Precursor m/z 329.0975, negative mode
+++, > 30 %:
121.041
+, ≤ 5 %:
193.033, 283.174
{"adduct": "[M-H]-", "formula": "C17H18N2O3S", "groups": "ester; amide; methoxy; thioether; benzene ring; pyridine", "smiles": "COC(=O)CC(NC(=O)c1cccnc1)c1ccc(SC)cc1", "name": "methyl 3-[4-(methylsulfanyl)phenyl]-3-[(pyridin-3-yl)formamido]propanoate", "instrument": "Bruker timsTOF Pro 2", "collision_energy": "stepped 20/40/60 eV", "ccs": "194.5"}
